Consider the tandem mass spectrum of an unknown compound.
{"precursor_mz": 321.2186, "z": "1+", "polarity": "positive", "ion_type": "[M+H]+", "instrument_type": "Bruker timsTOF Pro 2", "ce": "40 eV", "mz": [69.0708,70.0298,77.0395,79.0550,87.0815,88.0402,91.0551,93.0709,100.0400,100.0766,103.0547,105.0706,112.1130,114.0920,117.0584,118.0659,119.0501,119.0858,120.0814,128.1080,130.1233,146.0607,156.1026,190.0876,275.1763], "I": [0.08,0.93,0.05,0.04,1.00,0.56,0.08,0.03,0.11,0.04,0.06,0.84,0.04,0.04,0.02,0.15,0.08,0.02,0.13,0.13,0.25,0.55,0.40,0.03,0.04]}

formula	C18H28N2O3
smiles	CCOCc1ccccc1CNC(=O)N1CCOC(C)(CC)C1
